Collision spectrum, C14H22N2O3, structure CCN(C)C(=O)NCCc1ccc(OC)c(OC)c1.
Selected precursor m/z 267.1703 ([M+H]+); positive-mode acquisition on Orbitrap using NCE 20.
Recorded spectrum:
#1 m/z 58.0286 | rel 17 | ion C2H4NO+
#2 m/z 60.0806 | rel 23 | ion C3H10N+
#3 m/z 86.0598 | rel 100 | ion C4H8NO+
#4 m/z 165.0911 | rel 25 | ion C10H13O2+
#5 m/z 267.1705 | rel 12 | ion C14H23N2O3+
